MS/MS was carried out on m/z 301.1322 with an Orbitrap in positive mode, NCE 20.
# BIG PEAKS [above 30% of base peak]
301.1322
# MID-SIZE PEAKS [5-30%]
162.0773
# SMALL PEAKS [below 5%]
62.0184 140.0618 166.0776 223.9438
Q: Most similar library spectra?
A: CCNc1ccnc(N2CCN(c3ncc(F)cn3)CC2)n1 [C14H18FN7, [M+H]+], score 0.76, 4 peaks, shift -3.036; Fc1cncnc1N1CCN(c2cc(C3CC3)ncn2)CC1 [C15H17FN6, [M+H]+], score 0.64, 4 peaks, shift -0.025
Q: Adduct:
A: [M+H]+
Q: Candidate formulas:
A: C10H22FN2O5P (-0.4 ppm), C13H13FN8 (+0.7 ppm), C12H20N4O3S (-2.3 ppm), C14H21ClN2O3 (+2.8 ppm), C13H21N2O4P (+3.4 ppm); 17 CHNOPSFCl formulas within 5 ppm
Q: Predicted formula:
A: C13H13FN8
Q: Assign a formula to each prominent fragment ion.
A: 162.0773 C7H8N5+; 140.0618 C6H7FN3+
Q: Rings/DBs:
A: 11
Q: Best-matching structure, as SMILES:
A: Fc1cnc(N2CCN(c3ncnc4nc[nH]c34)CC2)nc1
